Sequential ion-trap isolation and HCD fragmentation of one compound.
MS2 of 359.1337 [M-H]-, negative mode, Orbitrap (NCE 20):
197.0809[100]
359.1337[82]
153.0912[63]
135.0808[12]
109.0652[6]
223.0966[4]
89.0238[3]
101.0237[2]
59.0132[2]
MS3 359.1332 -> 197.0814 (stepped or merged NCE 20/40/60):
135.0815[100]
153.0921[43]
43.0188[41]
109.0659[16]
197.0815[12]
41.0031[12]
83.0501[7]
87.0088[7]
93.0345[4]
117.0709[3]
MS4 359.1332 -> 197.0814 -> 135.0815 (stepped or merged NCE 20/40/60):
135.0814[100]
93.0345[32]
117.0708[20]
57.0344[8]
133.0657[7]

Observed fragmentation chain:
C16H23O9- -(C6H10O5)-> C10H13O4- -(CH2O3)-> C9H11O-
formula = C16H24O9
class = Prenol lipids / Terpene glycosides
np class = Terpenoids; Monoterpenoids; Iridoids monoterpenoids
smiles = CC1CCC2C(C(=O)O)=COC(OC3OC(CO)C(O)C(O)C3O)C12
name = 8-Epideoxyloganic acid
